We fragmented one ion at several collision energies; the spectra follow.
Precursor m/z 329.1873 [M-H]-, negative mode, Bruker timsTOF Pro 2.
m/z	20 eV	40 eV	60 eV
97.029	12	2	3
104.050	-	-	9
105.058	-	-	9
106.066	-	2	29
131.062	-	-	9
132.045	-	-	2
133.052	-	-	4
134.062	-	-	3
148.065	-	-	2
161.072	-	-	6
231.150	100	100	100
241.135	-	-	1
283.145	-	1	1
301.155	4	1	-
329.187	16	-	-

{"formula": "C19H26N2O3", "smiles": "Cc1cc(C(=O)N2CCC(C)CC2)ccc1NC(=O)C1(O)CCC1"}
